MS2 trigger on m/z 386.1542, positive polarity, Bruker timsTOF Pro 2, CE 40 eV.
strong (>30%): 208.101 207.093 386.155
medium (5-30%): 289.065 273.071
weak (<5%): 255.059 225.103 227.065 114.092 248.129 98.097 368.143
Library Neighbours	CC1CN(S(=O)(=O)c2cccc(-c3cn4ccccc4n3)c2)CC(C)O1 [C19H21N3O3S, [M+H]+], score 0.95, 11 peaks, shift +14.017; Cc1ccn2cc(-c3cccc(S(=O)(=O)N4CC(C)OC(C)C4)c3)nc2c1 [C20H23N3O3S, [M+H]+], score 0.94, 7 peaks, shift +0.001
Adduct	[M+H]+
Neutral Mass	385.1460
Candidate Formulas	C20H23N3O3S (+2.4 ppm), C12H24F5N3O3S (+2.8 ppm), C17H27ClF3NOS (+4.0 ppm); 103 CHNOPSFCl formulas within 10 ppm
Formula	C20H23N3O3S
Precursor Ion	C20H24N3O3S+
Fragments	273.071 C14H13N2O2S+, 207.093 C14H11N2+
Smiles	Cc1cccn2cc(-c3cccc(S(=O)(=O)N4CC(C)OC(C)C4)c3)nc12
